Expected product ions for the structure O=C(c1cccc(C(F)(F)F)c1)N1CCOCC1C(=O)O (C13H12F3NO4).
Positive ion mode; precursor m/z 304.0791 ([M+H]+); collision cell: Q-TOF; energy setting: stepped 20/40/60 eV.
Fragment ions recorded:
HIGH: 145.0256 173.0210
MID: 86.0607 [C4H8NO+] 258.0776 [C12H11F3NO2+] 259.0759
LOW: 304.0852 [C13H13F3NO4+]
